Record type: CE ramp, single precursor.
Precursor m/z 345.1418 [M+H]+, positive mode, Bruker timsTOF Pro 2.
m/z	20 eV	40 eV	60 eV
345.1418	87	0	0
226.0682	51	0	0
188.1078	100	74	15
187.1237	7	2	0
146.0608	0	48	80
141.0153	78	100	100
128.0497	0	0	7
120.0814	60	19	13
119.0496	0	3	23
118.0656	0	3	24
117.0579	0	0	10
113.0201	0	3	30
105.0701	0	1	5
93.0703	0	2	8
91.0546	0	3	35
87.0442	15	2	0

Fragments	226.0682 C11H10F2NO2+, 141.0153 C7H3F2O+, 118.0656 C8H8N+, 117.0579 C8H7N+, 113.0201 C6H3F2+, 91.0546 C7H7+
Formula	C19H18F2N2O2
Smiles	O=C(NCCCC(=O)N1Cc2ccccc2C1)c1c(F)cccc1F
Name	N-[4-(2,3-dihydro-1H-isoindol-2-yl)-4-oxobutyl]-2,6-difluorobenzamide
